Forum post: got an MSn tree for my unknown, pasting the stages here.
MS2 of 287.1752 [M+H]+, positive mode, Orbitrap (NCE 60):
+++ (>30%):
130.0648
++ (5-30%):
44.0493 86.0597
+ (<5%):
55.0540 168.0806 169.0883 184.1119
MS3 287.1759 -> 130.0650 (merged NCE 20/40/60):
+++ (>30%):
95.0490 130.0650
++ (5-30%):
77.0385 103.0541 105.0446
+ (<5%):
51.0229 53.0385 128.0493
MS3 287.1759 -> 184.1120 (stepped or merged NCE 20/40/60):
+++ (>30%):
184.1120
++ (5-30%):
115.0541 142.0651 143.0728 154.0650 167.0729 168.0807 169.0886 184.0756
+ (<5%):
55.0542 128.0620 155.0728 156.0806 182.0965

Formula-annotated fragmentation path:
C17H23N2O2+ -(C8H15NO2)-> C9H8N+
FORMULA: C17H22N2O2
SMILES: C=C(C)COCCNC(=O)CCc1c[nH]c2ccccc12
